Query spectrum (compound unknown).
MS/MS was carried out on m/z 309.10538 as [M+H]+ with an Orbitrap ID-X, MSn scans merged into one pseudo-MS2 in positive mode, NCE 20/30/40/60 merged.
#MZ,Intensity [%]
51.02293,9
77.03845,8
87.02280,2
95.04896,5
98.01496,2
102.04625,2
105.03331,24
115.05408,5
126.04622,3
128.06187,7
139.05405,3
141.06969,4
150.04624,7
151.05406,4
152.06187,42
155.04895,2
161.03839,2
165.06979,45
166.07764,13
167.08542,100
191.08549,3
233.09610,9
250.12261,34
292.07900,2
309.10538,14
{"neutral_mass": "308.0983", "precursor_ion": "C18H17N2OS+", "fragments": "250.12261 C17H16NO+; 105.03331 C7H5O+; 51.02293 C4H3+", "diagnostic_ions": "105.03331 = benzoyl; 77.03845 = phenyl", "formula": "C18H16N2OS", "rdbe": "12", "groups": "ketone; benzene ring", "smiles": "c1(C(=O)C2=C(C)NC(=S)NC2c2ccccc2)ccccc1", "name": "4-Methyl-5-benzoyl-6-phenyl-3,6-dihydropyrimidine-2(1H)-thione"}
